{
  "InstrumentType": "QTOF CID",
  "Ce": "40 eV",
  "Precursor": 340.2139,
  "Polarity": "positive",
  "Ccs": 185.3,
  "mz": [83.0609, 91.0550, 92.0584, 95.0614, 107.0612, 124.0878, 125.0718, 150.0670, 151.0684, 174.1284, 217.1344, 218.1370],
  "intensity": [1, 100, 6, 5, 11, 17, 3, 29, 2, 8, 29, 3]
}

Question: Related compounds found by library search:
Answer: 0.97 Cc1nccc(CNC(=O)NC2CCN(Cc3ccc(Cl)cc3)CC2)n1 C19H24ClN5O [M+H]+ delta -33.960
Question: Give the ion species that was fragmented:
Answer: [M+H]+
Question: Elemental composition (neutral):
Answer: C19H25N5O
Question: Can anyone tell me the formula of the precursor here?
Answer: C19H26N5O+
Question: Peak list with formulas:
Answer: 217.1344 C13H17N2O+, 150.0670 C7H8N3O+, 124.0878 C6H10N3+, 107.0612 C6H7N2+, 91.0550 C7H7+
Question: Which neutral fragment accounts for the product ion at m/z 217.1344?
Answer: C6H9N3
Question: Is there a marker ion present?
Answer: 91.0550 = benzyl/tropylium
Question: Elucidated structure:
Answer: Cc1nccc(CNC(=O)NC2CCN(Cc3ccccc3)CC2)n1
